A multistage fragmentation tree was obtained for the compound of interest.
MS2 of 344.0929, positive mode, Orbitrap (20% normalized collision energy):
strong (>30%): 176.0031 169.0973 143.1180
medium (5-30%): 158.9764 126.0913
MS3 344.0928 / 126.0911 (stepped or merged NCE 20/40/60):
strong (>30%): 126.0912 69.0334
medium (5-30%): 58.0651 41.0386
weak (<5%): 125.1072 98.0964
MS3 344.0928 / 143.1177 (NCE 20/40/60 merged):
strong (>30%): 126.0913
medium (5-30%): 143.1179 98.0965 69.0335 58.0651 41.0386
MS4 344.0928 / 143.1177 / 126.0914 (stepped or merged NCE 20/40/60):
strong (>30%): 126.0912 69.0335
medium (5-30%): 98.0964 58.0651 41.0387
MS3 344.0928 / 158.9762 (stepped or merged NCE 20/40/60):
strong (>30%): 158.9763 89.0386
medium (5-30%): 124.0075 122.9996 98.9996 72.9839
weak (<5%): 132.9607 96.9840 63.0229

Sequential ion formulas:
C15H20Cl2N3O2+, minus C8H8Cl2N2O gives C7H12NO+
C15H20Cl2N3O2+, minus C8H5Cl2NO gives C7H15N2O+, minus H3N gives C7H12NO+
C15H20Cl2N3O2+, minus C8H15N3O2 gives C7H5Cl2+
Q: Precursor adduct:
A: [M+H]+
Q: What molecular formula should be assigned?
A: C15H19Cl2N3O2
Q: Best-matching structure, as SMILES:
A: CC(CN1CCCC1=O)NC(=O)NCc1cccc(Cl)c1Cl
Q: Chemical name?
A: 1-[(2,3-dichlorophenyl)methyl]-3-[1-(2-oxopyrrolidin-1-yl)propan-2-yl]urea
